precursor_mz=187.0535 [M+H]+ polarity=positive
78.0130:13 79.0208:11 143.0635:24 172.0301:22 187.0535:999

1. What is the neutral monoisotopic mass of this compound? 186.0463
2. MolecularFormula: C7H10N2O2S
3. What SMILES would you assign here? Cc1nc(N(C)C)sc1C(=O)O
4. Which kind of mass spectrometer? Orbitrap ID-X
5. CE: 20% (normalized)
